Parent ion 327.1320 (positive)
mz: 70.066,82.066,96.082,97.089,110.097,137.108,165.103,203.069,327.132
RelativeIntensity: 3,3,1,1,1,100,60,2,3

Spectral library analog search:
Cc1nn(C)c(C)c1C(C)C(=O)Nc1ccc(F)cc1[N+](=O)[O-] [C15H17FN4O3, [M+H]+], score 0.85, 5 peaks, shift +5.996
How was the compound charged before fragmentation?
[M+H]+
Formula:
C16H17F3N2O2
Ion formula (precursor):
C16H18F3N2O2+
Which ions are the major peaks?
82.066 C5H8N+
Q: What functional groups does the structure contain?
amide, nitrile, benzene ring, trifluoromethyl
SMILES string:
CC(C)(Oc1ccc(C(F)(F)F)cc1)C(=O)N1CC(CC#N)C1
Known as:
2-(1-{2-methyl-2-[4-(trifluoromethyl)phenoxy]propanoyl}azetidin-3-yl)acetonitrile
MS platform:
Bruker timsTOF Pro 2
Collision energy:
stepped 20/40/60 eV
Collision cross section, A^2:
174.1
